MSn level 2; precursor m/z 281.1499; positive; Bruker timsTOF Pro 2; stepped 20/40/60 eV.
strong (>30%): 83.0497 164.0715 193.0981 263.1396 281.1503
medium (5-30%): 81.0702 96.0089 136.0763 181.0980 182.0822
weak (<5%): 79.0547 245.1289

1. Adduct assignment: [M+H]+
2. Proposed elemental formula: C14H20N2O4
3. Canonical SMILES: OC1(CNC(=O)c2coc(C3CCCC3)n2)CCOC1
4. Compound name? 2-cyclopentyl-N-[(3-hydroxyoxolan-3-yl)methyl]-1,3-oxazole-4-carboxamide
